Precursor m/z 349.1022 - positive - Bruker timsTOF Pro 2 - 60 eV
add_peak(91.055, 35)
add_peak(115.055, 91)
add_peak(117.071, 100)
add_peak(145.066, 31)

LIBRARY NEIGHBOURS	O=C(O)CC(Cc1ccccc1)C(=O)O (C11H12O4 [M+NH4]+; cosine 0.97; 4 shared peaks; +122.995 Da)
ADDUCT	[M+H]+
CANDIDATE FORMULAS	C10H23ClFN4O2PS (-0.8 ppm), C17H15ClF2N4 (-1.2 ppm), C17H17FN2O3S (+1.5 ppm), C12H15F3N6OS (-8.9 ppm), C9H18F2N4O6S (+9.8 ppm); 109 CHNOPSFCl formulas within 10 ppm
FORMULA	C17H17FN2O3S
SMILES	CS(=O)(=O)Nc1cc(F)ccc1NC(=O)c1cccc2c1CCC2
